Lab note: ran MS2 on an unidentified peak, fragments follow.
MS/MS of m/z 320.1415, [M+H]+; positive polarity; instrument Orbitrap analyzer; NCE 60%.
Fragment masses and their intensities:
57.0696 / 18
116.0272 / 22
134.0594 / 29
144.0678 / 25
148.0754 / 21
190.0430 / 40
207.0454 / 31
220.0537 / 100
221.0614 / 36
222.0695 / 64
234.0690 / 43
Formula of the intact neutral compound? C16H21N3O2S
What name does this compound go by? 1-{[5-(2-methoxyphenyl)-4-methyl-4H-1,2,4-triazol-3-yl]sulfanyl}-3,3-dimethylbutan-2-one
Tentative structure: COc1ccccc1-c1nnc(SCC(=O)C(C)(C)C)n1C
